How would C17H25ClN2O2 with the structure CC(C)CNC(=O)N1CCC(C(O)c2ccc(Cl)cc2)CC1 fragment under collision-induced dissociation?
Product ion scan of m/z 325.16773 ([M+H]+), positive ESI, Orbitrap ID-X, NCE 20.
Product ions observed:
{"mzs": [208.08896, 226.09961, 234.06812, 307.15756, 325.16736], "intensities": [100, 9, 3, 13, 4]}
